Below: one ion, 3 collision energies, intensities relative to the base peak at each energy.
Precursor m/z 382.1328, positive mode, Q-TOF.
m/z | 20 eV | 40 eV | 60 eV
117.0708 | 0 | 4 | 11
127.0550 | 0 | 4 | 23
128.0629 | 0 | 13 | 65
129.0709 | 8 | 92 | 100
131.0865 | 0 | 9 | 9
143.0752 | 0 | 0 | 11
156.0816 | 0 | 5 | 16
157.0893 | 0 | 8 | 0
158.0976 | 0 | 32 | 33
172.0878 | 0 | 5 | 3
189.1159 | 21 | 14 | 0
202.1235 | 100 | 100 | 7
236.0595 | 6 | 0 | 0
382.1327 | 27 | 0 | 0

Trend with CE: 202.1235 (C13H16NO+) dominant early, 129.0709 (C10H9+) dominant late.
Question: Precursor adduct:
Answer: [M+H]+
Question: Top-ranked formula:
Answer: C21H20ClN3O2
Question: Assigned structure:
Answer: Clc1ccc(-c2noc(CN3CCOC4(CCc5ccccc54)C3)n2)cc1
